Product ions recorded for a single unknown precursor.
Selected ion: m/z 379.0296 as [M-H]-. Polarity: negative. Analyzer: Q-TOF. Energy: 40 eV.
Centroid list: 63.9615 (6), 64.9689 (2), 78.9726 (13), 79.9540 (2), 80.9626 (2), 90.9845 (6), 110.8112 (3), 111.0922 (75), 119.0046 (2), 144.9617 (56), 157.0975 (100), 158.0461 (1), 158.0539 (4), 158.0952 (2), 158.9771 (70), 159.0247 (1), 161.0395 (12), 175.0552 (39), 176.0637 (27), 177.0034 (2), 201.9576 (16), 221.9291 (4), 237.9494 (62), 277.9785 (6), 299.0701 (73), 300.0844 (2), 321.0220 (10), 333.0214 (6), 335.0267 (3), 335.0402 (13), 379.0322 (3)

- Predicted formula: C14H18Cl2N2O4S
- Elucidated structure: O=C(O)CN1CCC(NS(=O)(=O)Cc2cc(Cl)cc(Cl)c2)CC1
- Name: 2-{4-[(3,5-dichlorophenyl)methanesulfonamido]piperidin-1-yl}acetic acid
